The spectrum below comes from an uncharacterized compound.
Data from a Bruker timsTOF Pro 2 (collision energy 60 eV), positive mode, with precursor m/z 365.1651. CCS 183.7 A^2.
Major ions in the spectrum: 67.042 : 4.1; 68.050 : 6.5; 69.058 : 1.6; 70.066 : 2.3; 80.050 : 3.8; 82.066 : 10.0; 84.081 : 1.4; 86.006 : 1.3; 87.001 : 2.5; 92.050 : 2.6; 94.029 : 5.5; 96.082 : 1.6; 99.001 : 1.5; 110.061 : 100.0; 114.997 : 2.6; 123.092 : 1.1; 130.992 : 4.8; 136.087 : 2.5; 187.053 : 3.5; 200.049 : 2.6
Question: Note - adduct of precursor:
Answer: [M+H]+
Question: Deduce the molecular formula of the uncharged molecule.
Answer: C17H24N4O3S
Question: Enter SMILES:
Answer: Cc1ccc(OC2CCN(S(=O)(=O)c3cn(CC(C)C)cn3)C2)cn1
Question: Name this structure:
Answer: 2-methyl-5-[(1-{[1-(2-methylpropyl)-1H-imidazol-4-yl]sulfonyl}pyrrolidin-3-yl)oxy]pyridine
